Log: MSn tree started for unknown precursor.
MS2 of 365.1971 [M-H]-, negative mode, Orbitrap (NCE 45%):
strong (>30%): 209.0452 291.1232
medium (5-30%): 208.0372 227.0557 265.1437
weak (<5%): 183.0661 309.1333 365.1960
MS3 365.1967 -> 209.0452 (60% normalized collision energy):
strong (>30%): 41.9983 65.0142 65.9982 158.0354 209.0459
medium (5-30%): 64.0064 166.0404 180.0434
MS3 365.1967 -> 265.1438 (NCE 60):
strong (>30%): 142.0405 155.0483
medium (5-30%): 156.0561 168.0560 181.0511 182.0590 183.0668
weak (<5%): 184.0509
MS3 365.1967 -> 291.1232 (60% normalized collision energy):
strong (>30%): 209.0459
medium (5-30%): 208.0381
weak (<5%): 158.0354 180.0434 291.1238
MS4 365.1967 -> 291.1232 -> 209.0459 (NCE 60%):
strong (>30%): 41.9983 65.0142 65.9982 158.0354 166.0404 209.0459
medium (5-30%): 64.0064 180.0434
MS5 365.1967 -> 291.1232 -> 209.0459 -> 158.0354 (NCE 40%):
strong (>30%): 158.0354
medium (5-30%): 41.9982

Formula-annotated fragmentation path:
C21H25N4O2- -(C10H20O)-> C11H5N4O-
C21H25N4O2- -(C5H8O2)-> C16H17N4-
C21H25N4O2- -(C4H10O)-> C17H15N4O- -(C6H10)-> C11H5N4O- -(C3HN)-> C8H4N3O-
Q: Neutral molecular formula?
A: C21H26N4O2
Q: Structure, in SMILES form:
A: CCC(C)OC(=O)c1c(N)n(C2CCCCC2)c2nc3ccccc3nc12
